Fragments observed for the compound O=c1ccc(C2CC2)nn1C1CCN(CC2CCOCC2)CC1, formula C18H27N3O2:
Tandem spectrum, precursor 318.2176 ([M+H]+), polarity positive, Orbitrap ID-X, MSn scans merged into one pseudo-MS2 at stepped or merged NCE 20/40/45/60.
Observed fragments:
ProductMz: 67.0540 69.0697 79.0540 97.0646 99.0802 182.1539 203.1179 318.2177
Intensity: 13.9 8.7 4.2 43.7 14.0 37.4 7.5 100.0
